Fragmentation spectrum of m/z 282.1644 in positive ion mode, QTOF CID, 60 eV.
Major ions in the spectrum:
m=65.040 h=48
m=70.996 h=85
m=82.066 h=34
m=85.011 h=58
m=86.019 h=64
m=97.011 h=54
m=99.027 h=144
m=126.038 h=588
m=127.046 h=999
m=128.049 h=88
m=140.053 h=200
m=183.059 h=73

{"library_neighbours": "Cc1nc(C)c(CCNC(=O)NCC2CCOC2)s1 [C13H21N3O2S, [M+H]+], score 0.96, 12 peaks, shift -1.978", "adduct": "[M+H]+", "candidate_formulas": "C12H28NO2PS (-2.5 ppm), C14H23N3OS (+3.3 ppm), C13H25ClFNO2 (+4.8 ppm), C7H20FN9S (+8.8 ppm); 15 CHNOPSFCl formulas within 10 ppm", "formula": "C14H23N3OS", "fragments": "140.053 C7H10NS+, 127.046 C6H9NS+, 126.038 C6H8NS+", "groups": "urea; thiazole", "smiles": "C=CCC(CC)NC(=O)NCCc1sc(C)nc1C"}
